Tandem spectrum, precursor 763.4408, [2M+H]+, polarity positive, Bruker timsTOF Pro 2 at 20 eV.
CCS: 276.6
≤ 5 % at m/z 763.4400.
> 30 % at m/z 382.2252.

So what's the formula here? C21H27N5O2
Determine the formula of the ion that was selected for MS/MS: C42H55N10O4+
